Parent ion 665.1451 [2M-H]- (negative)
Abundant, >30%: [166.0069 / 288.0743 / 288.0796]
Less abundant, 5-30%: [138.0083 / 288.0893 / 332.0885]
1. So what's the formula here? C17H16ClNO4
2. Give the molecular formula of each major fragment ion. 288.0796 C16H15ClNO2-, 166.0069 C8H5ClNO-
3. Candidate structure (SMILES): COCc1ccc(C(=O)NC(C(=O)O)c2ccc(Cl)cc2)cc1
4. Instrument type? Bruker timsTOF Pro 2
5. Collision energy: 20/40/60 eV combined
6. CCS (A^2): 259.8
